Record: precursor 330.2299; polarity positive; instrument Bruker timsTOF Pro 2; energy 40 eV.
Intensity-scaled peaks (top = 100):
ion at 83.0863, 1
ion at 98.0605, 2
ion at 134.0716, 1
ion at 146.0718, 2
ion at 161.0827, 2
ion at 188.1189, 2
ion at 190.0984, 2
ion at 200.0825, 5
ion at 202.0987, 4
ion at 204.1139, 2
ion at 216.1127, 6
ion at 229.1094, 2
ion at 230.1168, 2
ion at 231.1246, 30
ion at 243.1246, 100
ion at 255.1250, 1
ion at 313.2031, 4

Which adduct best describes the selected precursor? [M+H]+
MONOISOTOPIC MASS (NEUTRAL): 329.2216
Which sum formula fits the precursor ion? C18H28N5O+
Mass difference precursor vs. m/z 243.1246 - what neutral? C5H13N
What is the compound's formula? C18H27N5O
Unsaturation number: 8
Key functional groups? primary amine; pyridine; pyrimidine
Structural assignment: Cc1nc(-c2ccc(N(C)CCC(N)C(C)C)nc2)[nH]c(=O)c1C
